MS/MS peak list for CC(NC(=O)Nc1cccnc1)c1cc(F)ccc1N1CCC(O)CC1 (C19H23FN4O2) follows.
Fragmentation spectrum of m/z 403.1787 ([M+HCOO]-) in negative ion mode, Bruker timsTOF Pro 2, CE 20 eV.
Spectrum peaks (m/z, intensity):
Masse 93.0460, Int. 51 (C5H5N2-)
Masse 263.1202, Int. 9 (C14H16FN2O2-)
Masse 357.1730, Int. 100 (C19H22FN4O2-)
Ion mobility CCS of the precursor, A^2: 195.5
